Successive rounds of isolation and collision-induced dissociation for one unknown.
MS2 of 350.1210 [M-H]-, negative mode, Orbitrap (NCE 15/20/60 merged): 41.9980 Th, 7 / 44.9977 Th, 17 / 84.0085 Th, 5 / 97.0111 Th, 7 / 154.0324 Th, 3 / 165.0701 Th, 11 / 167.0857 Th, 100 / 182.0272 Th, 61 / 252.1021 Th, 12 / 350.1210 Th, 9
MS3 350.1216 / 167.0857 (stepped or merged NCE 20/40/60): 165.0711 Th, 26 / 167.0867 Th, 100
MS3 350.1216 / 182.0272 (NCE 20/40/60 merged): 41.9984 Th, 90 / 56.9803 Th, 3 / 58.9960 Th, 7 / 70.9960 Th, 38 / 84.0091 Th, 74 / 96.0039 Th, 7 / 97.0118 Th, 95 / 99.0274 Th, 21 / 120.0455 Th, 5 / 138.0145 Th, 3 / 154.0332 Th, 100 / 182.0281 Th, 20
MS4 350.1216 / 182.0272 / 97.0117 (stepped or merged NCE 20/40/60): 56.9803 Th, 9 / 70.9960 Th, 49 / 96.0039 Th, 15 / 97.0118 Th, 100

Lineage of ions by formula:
C21H20NO2S-, minus C8H9NO2S gives C13H11-
C21H20NO2S-, minus C13H12 gives C8H8NO2S-, minus C3H3NO2 gives C5H5S-
1. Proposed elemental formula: C21H21NO2S
2. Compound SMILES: Cc1ccsc1C(O)CNC(=O)C(c1ccccc1)c1ccccc1
